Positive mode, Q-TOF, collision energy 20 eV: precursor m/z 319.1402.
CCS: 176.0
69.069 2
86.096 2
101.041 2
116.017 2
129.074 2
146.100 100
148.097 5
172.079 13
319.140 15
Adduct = [M+H]+
Neutral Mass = 318.1326
Formula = C13H20F2N4OS
Fragments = 172.079 C8H14NOS+; 146.100 C7H16NS+
Smiles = CC(C)C1CN(C(=O)Nc2cnn(CC(F)F)c2)CCS1
